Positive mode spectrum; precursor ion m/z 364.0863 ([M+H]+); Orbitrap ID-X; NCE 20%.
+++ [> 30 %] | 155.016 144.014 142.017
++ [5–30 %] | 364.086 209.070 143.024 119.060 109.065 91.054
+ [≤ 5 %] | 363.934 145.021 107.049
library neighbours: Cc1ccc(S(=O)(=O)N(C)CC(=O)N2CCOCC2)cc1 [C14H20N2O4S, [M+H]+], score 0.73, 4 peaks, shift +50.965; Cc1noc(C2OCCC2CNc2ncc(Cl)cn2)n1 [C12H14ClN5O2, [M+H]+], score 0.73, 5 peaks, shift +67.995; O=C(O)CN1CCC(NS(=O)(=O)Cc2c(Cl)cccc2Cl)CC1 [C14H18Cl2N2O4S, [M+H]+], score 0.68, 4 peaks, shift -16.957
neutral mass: 363.0790
formula: C18H13N5O2S
fragments: 155.016 C7H7O2S+, 91.054 C7H7+
